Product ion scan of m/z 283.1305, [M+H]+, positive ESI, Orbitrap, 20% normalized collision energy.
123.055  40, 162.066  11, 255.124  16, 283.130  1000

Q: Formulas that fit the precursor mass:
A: C12H23ClO5 (-0.6 ppm), C14H14N6O (+1.1 ppm), C11H15FN6O2 (-2.9 ppm), C13H27ClS2 (-3.7 ppm); 14 CHNOPSFCl formulas within 5 ppm
Q: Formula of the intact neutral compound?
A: C14H14N6O
Q: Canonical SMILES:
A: CCn1cc(C(=O)Nc2ccc(-n3ccnn3)cc2)cn1
Q: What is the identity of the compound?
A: 1-ethyl-N-[4-(1H-1,2,3-triazol-1-yl)phenyl]-1H-pyrazole-4-carboxamide
